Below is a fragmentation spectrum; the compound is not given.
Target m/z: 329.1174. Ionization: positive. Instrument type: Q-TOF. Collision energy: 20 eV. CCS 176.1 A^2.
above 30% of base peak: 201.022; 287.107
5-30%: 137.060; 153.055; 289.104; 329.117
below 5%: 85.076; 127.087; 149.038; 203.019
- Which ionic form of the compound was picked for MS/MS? [M+H]+
- Which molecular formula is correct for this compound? C14H20N2O5S
- Any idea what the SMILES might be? COc1ccc(S(=O)(=O)N2CCN(C(C)=O)CC2)cc1OC
